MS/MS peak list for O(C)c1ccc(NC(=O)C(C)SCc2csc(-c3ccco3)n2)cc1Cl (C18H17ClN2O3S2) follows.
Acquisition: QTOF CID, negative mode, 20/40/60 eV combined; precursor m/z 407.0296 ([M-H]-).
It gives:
big peaks [> 30 %]: 140.9986	156.0220 [C7H7ClNO-] | mid-size peaks [5–30 %]: 212.0485 [C10H11ClNO2-]	243.0131	373.0429	407.0298 [C18H16ClN2O3S2-] | small peaks [≤ 5 %]: 167.9861 [C7H3ClNO2-]	195.0089	195.9883 [C8H6NOS2-]	210.0319 [C10H9ClNO2-]	224.0219 [C10H10NOS2-]
